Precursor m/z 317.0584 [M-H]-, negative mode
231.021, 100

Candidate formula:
C17H15ClO4
Peak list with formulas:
231.021 C13H8ClO2-
Compound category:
Benzophenones
Anyone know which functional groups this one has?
carboxylic acid, ketone, benzene ring, aryl chloride
Resolved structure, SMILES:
O=C(c1ccc(Cl)cc1)c1ccc(OC(C)(C)C(=O)O)cc1
Title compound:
Fenofibric acid
Which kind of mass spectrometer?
Orbitrap ID-X
Which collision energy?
NCE 15%
